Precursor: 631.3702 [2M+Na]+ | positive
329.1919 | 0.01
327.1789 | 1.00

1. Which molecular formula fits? C16H24N4O2
2. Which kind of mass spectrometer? Bruker timsTOF Pro 2
3. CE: 40 eV
4. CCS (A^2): 249.2
